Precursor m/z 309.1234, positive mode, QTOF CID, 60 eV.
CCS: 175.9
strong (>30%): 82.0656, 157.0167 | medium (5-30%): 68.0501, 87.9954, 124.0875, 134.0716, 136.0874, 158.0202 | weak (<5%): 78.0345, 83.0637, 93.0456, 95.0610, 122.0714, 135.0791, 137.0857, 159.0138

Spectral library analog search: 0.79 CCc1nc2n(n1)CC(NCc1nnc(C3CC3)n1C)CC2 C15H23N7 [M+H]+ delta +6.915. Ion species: [M+H]+. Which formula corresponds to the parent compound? C13H17ClN6O. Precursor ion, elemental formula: C13H18ClN6O+. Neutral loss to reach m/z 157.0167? C7H12N4. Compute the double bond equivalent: 8. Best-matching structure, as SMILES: Cc1c(Cl)c(C(=O)NCc2nnc(C3CC3)n2C)nn1C.
